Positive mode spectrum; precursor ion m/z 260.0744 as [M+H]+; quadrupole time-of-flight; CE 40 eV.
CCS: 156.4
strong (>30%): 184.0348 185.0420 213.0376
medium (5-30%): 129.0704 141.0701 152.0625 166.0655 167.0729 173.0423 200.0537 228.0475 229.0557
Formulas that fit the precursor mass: C7H13N7S2 (-1.0 ppm), C14H13NO2S (+1.6 ppm), C9H16F3NS2 (-1.9 ppm), C6H18ClN5S2 (-8.1 ppm); 22 CHNOPSFCl formulas within 10 ppm
Formula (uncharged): C14H13NO2S
Connectivity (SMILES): CONC(=O)c1cc2c(s1)-c1ccccc1CC2
